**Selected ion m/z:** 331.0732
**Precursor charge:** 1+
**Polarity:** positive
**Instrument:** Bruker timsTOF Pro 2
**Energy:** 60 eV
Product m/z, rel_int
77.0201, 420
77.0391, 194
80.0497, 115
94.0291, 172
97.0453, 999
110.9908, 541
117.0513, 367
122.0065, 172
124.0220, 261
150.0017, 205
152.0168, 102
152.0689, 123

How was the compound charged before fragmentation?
[M+H]+
Suggest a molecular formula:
C14H13F3N2O2S
What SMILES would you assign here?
O=C(c1cnc(-c2ccco2)s1)N1CCCC(C(F)(F)F)C1
Give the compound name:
1-[2-(furan-2-yl)-1,3-thiazole-5-carbonyl]-3-(trifluoromethyl)piperidine
